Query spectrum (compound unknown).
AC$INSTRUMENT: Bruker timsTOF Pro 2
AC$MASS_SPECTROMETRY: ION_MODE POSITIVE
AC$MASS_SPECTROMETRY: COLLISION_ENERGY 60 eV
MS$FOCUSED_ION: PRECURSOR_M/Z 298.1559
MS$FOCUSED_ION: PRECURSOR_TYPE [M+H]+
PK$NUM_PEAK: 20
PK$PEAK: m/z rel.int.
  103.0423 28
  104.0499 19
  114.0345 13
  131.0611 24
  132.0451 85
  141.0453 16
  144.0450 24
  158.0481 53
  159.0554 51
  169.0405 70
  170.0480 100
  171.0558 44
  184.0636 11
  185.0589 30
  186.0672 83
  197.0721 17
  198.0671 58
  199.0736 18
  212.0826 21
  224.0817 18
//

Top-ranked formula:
C17H19N3O2
In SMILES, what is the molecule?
OCCC1CCCCN1c1ncnc2c1oc1ccccc12
